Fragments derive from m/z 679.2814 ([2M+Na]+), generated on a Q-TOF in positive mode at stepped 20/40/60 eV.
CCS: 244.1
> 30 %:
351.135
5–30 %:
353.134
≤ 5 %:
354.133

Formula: C15H24N2O4S
